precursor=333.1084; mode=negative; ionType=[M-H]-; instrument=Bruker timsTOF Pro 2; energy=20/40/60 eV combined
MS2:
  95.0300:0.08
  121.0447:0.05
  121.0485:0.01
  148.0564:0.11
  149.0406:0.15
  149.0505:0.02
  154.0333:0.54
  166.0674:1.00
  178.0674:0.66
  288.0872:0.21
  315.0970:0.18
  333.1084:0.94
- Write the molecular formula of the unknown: C17H19FN2O2S
- Canonical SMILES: c1(C)sc(C)cc1C(=O)NCC(Cc1ccc(F)cc1)C(N)=O
